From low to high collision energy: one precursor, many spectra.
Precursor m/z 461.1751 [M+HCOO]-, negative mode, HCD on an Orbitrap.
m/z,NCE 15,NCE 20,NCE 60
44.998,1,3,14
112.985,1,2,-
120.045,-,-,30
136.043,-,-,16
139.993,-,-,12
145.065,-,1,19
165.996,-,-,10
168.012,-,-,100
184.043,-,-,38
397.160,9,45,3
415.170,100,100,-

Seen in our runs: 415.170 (C22H27N2O4S-) tops the low-energy scan, 168.012 (C7H6NO2S-) tops the high-energy scan.
{"fragments": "415.170 C22H27N2O4S-; 397.160 C22H25N2O3S-; 184.043 C8H10NO2S-; 168.012 C7H6NO2S-; 145.065 C10H9O-; 139.993 C6H4O2S-; 136.043 C4H10NO2S-", "formula": "C22H28N2O4S", "smiles": "c1cc(CNC(=O)C2(O)CCc3ccccc3C2)ccc1S(=O)(=O)N(CC)CC"}
